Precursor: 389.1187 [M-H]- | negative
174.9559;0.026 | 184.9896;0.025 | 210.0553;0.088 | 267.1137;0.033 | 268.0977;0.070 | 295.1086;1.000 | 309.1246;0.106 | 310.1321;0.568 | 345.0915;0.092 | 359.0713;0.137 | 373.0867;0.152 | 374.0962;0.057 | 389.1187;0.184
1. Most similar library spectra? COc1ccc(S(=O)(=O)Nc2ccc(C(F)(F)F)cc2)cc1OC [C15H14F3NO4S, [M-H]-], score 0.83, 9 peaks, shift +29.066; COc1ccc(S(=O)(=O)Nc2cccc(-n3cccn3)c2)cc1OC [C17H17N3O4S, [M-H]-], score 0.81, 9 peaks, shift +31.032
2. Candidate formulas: C19H22N2O5S (+2.6 ppm), C14H20ClF5N4O (+3.6 ppm), C11H18F4N6O5 (-3.9 ppm), C17H24FO7P (+4.1 ppm); 78 CHNOPSFCl formulas within 5 ppm
3. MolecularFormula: C19H22N2O5S
4. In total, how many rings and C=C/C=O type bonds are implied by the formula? 10
5. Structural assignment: COc1ccc(S(=O)(=O)Nc2ccc(N3CCCC3=O)c(C)c2)cc1OC
6. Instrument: Orbitrap ID-X
7. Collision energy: 45% (normalized)
